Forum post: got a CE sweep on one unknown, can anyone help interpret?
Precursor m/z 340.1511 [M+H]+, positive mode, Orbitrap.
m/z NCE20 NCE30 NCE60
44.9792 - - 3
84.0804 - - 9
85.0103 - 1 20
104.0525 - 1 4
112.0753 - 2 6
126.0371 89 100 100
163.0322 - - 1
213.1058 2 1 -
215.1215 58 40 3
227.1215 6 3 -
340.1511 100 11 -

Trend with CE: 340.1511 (C16H26N3OS2+) dominant early, 126.0371 (C6H8NS+) dominant late.
1. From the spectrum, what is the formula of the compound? C16H25N3OS2
2. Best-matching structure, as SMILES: Cc1nc(C)c(CN2CCCC(C(=O)N3CCSCC3)C2)s1
